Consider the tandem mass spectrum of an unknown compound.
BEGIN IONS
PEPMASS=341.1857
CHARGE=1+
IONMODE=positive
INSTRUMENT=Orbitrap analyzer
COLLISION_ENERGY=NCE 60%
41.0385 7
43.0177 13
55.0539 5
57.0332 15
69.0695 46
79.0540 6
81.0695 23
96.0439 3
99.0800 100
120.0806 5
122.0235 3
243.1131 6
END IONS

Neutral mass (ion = [M+H]+): 341.1857 - 1.0073 = 340.1784 Da.
With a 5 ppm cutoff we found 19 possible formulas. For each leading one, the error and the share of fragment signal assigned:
C20H24N2O3 -0.8 ppm, 100%
C15H25ClN6O +1.7 ppm, 100%
C14H25N6O2P +2.2 ppm, 98%
C13H24N8OS -2.8 ppm, 99%
C13H21FN8O2 +3.7 ppm, 100%
Candidate C20H24N2O3 preferred (-0.8 ppm, RDBE 10); candidates such as C15H25ClN6O achieve the same coverage only with more heteroatom kinds.
Going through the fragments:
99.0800 C6H11O+, loss of C14H14N2O2
81.0695 C6H9+, loss of C14H16N2O3
79.0540 C6H7+, loss of C14H18N2O3
69.0695 C5H9+, loss of C15H16N2O3
57.0332 C3H5O+, loss of C17H20N2O2
43.0177 C2H3O+, loss of C18H22N2O2
41.0385 C3H5+, loss of C17H20N2O3
The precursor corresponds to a C20H24N2O3 species with structure CCN(C(=O)c1ccnc(OCC2CCOCC2)c1)c1ccccc1.
